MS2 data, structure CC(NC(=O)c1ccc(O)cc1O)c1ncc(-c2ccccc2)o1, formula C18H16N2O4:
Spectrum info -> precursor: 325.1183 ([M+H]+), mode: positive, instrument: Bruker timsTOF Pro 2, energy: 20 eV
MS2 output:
> 30 % | 172.0766 [C11H10NO+]
5–30 % | 137.0238 [C7H5O3+] 189.1030 [C11H13N2O+]
≤ 5 % | 325.1190 [C18H17N2O4+]
